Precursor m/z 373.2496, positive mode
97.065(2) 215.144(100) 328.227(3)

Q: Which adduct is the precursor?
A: [M+H]+
Q: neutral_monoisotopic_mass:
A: 372.2413
Q: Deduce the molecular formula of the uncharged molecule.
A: C22H32N2O3
Q: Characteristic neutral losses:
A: CH3NO (formamide (or NH3 + CO)) to 328.227
Q: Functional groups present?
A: amide, benzene ring
Q: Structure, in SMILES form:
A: CC1(C)CCC(C)(C)c2cc(C(=O)NCC3(C(N)=O)CCOCC3)ccc21
Q: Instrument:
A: Bruker timsTOF Pro 2
Q: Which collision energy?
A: 40 eV
Q: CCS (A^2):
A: 201.2
